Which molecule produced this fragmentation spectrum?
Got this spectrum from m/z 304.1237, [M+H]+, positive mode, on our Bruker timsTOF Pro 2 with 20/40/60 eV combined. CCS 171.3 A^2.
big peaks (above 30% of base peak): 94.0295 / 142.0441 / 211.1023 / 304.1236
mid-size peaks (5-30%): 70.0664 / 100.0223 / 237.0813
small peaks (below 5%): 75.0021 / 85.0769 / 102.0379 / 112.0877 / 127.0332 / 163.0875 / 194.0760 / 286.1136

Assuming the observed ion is [M+H]+, M is 304.1237 - 1.0073 = 303.1164 Da.
Mass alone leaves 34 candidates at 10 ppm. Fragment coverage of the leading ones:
C11H18FN5O2S -0.3 ppm, 95%
C14H17N5OS +3.4 ppm, 95%
C13H19ClFN3O2 +4.8 ppm, 88%
C12H19FN3O3P +5.3 ppm, 88%
C11H21N5OS2 -7.7 ppm, 89%
Tied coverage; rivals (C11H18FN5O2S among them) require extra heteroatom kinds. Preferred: C14H17N5OS, +3.4 ppm, RDBE 9.
How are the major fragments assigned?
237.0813 C10H13N4OS+, loss of C4H5N
211.1023 C9H15N4S+, loss of C5H3NO
194.0760 C9H12N3S+, loss of C5H6N2O
163.0875 C9H11N2O+, loss of C5H7N3S
142.0441 C5H8N3S+, loss of C9H10N2O
127.0332 C5H7N2S+, loss of C9H11N3O
94.0295 C5H4NO+, loss of C9H14N4S
70.0664 C4H8N+, loss of C10H10N4OS
Fragmentation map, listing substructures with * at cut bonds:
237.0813 *C(=O)NC1(CNc2nc(C3CC3)ns2)CC1
211.1023 *NC1(CNc2nc(C3CC3)ns2)CC1
194.0760 *C1(CNc2nc(C3CC3)ns2)CC1
163.0875 *CC1(NC(=O)c2ccc[nH]2)CC1
Hence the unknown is s1nc(C2CC2)nc1NCC1(NC(=O)c2ccc[nH]2)CC1, corresponding to C14H17N5OS.
